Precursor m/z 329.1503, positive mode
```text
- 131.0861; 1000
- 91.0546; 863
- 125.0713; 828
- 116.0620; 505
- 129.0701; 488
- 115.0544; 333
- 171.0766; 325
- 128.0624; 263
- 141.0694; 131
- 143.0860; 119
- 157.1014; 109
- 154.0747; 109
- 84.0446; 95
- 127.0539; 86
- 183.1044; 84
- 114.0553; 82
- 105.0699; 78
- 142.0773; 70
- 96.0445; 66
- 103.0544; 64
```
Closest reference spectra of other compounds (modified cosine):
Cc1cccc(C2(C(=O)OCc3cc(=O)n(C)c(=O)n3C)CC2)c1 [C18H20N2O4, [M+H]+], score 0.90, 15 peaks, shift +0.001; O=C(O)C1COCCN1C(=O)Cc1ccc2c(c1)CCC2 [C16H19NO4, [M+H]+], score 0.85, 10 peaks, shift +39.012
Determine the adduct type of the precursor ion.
[M+H]+
Monoisotopic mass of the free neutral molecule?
328.1423
Possible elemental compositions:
C11H26ClN4O3P (-0.2 ppm), C9H22FN6O4P (+1.8 ppm), C18H20N2O4 (+2.2 ppm), C18H20F4O (-6.1 ppm), C8H19ClF2N10 (-6.3 ppm); 50 CHNOPSFCl formulas within 10 ppm
Which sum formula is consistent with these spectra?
C18H20N2O4
Fragment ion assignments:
171.0766 C7H11N2O3+; 131.0861 C10H11+; 129.0701 C10H9+; 128.0624 C10H8+; 125.0713 C6H9N2O+; 116.0620 C9H8+; 115.0544 C9H7+; 91.0546 C7H7+
List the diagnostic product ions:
91.0546 = benzyl/tropylium
What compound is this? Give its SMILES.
Cn1c(COC(=O)Cc2ccc3c(c2)CCC3)cc(=O)n(C)c1=O
Which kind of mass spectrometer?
Bruker timsTOF Pro 2
Collision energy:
60 eV
Collision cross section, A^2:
172.1
